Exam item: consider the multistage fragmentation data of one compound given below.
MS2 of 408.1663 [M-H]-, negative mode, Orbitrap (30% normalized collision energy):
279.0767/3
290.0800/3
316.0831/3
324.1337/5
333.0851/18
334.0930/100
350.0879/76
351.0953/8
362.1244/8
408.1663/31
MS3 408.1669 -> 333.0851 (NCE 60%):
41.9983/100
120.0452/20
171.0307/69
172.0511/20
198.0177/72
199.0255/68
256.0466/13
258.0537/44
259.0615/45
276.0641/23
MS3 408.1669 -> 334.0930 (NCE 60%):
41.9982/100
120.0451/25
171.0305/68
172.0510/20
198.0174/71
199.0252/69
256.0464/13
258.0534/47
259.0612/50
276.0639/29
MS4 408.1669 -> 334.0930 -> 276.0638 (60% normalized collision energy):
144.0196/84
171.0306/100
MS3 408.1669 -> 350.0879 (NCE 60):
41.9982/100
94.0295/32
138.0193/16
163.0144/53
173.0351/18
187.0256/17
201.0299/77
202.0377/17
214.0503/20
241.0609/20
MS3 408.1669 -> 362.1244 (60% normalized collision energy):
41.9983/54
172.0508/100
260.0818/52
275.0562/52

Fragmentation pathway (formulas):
C21H22N5O4- -(C4H11O)-> C17H11N5O3-
C21H22N5O4- -(C4H10O)-> C17H12N5O3-
C21H22N5O4- -(C4H10)-> C17H12N5O4-
C21H22N5O4- -(C2H6O)-> C19H16N5O3-
{"formula": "C21H23N5O4", "smiles": "CCOc1cc(Nc2nc(=O)[nH]nc2C)c(OCC)cc1NC(=O)c1ccccc1"}
